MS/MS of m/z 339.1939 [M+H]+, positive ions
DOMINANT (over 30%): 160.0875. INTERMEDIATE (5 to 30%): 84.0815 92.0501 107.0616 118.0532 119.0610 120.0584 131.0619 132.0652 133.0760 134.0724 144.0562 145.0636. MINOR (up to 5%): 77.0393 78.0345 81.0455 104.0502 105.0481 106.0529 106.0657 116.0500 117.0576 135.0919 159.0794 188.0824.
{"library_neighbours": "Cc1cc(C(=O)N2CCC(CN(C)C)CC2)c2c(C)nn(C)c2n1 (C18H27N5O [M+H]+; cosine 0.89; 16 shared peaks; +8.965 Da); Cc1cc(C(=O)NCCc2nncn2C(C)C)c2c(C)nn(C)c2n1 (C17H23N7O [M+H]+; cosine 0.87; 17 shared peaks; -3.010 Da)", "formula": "C18H22N6O", "diagnostic_ions": "84.0815 = tetrahydropyridinium (piperidine type)", "rdbe": "11", "groups": "amide; pyridine; piperidine; imidazole; pyrazole", "smiles": "Cc1cc(C(=O)N2CCCCC2c2ncc[nH]2)c2c(C)nn(C)c2n1", "instrument": "Bruker timsTOF Pro 2", "collision_energy": "60 eV", "ccs": "185.1"}
